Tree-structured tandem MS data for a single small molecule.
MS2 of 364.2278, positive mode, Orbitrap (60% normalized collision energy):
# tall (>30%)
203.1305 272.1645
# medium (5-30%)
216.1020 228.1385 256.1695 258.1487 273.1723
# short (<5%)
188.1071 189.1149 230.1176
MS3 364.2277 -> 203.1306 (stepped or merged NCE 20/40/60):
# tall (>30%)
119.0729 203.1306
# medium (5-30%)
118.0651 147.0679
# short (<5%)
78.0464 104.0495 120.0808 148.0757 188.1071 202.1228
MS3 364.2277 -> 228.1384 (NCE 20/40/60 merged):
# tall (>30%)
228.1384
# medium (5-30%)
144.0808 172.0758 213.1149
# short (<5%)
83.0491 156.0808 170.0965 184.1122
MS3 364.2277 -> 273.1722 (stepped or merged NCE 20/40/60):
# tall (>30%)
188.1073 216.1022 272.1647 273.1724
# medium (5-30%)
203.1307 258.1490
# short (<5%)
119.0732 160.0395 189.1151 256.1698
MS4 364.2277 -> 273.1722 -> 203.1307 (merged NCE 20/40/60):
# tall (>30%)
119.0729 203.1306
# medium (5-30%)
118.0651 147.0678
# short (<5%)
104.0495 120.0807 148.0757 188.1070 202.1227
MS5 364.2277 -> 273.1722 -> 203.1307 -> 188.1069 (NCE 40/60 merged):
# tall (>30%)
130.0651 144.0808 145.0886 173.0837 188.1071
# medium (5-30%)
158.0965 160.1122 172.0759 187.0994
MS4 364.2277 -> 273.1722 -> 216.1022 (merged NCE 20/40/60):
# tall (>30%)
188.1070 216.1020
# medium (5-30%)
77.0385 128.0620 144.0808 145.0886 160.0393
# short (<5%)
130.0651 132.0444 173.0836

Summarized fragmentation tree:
C24H30NO2+ -(C11H13O)-> C13H17NO+
C24H30NO2+ -(C9H12O)-> C15H18NO+
C24H30NO2+ -(C7H7)-> C17H23NO2+ -(C4H6O)-> C13H17NO+ -(CH3)-> C12H14NO+
C24H30NO2+ -(C7H7)-> C17H23NO2+ -(C4H9)-> C13H14NO2+
How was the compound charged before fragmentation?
[M+H]+
Top-ranked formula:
C24H29NO2
Structure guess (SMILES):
CC1(C)CC(=O)C2=C(C1)NC1=C(C(=O)CC(C)(C)C1)C2Cc1ccccc1
